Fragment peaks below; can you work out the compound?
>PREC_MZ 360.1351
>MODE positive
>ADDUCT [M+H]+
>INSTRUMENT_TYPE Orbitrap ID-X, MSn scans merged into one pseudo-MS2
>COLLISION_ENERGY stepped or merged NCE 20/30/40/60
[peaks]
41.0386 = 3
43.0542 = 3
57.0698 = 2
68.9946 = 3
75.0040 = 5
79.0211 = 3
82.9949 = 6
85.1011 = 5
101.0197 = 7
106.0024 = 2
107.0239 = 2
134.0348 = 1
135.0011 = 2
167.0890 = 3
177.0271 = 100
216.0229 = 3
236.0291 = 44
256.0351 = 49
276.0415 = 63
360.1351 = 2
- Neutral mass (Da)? 359.1279
- Precursor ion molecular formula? C16H21F3N3OS+
- Chemical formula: C16H20F3N3OS
- Unsaturation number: 7
- State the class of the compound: Organoheterocyclic compounds > Azoles > Pyrazoles
- Deduced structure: CC(C)CC(C)c1sccc1NC(=O)c1cn(C)nc1C(F)(F)F
- Molecule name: Penthiopyrad
